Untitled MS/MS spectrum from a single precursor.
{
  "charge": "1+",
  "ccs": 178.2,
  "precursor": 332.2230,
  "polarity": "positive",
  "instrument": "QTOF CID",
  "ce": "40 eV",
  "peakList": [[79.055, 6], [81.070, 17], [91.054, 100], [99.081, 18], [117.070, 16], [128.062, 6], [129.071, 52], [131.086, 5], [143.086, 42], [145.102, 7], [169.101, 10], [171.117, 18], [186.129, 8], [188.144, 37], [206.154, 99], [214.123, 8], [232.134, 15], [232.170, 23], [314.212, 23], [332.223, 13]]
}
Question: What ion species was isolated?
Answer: [M+H]+
Question: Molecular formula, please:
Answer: C20H29NO3
Question: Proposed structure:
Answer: CC1OCCCC1C(=O)N1CCC(CO)(Cc2ccccc2)CC1
Question: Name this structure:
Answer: {4-benzyl-1-[(2S,3S)-2-methyloxane-3-carbonyl]piperidin-4-yl}methanol
